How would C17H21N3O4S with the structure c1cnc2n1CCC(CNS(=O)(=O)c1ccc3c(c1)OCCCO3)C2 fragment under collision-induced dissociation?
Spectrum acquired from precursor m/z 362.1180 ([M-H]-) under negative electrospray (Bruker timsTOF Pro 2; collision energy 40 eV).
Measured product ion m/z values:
79.980 (5, H2NO2S-), 96.961 (9, HO4S-), 121.065 (5, C8H9O-), 136.041 (6), 149.059 (3, C9H9O2-), 149.063 (5), 150.065 (8), 166.065 (21), 172.006 (7, C6H6NO3S-), 200.002 (3, C7H6NO4S-), 228.033 (100, C9H10NO4S-), 362.118 (57, C17H20N3O4S-)
CCS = 191.8
